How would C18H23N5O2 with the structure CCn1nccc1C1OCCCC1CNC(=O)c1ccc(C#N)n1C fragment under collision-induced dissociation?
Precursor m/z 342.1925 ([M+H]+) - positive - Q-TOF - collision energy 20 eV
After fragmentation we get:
181.1346 = 100 C10H17N2O+; 193.1344 = 44 C11H17N2O+; 342.1933 = 40 C18H24N5O2+; 133.0404 = 7 C7H5N2O+; 97.0658 = 4 C6H9O+; 162.0673 = 2 C8H8N3O+
